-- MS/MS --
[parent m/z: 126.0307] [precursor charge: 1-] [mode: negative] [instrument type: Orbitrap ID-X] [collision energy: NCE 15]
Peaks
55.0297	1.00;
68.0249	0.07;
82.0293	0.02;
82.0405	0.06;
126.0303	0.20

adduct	[M-H]-
candidate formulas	C4H5N3O2 (-1.6 ppm)
formula	C4H5N3O2
fragments	82.0405 C3H4N3-, 68.0249 C2H2N3-
rdbe	4
smiles	c1nncn1CC(=O)O
